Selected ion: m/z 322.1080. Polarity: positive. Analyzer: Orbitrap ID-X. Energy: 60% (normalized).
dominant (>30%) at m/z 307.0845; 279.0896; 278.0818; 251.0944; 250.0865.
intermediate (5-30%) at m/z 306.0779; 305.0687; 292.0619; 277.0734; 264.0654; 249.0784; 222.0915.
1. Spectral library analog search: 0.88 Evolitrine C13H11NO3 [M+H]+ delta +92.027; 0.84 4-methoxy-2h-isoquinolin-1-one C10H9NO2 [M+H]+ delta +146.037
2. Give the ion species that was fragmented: [M]+
3. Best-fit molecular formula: C19H16NO4+
4. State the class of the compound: Alkaloids and derivatives > Protoberberine alkaloids and derivatives
5. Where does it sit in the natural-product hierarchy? Alkaloids / Tyrosine alkaloids / Protoberberine alkaloids
6. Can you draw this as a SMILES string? COc1cc2c(cc1O)CC[n+]1cc3c4c(ccc3cc1-2)OCO4
7. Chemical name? Groenlandicine
8. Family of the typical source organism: Ranunculaceae
